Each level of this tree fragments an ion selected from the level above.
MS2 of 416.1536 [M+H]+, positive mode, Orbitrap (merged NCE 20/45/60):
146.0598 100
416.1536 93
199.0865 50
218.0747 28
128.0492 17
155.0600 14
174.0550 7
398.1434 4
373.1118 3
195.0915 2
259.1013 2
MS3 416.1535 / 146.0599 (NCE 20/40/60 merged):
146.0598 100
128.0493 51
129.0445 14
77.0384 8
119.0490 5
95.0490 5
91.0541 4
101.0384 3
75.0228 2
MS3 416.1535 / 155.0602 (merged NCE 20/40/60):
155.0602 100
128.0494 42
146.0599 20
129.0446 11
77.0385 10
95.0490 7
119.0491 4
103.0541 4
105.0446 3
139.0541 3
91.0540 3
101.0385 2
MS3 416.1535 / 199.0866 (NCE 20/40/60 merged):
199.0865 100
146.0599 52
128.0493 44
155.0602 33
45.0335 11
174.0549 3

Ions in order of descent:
C23H22N5OS+, minus C13H15N3OS gives C10H7N2+
C23H22N5OS+, minus C11H11N3S gives C12H11N2O+
{"formula": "C23H21N5OS", "name": "2-{4-[5-(4-METHYL-1,3-THIAZOL-2-YL)PYRIDIN-2-YL]PIPERAZINE-1-CARBONYL}QUINOLINE", "smiles": "c1cc(-c2nc(C)cs2)cnc1N1CCN(C(=O)c2ccc3ccccc3n2)CC1"}
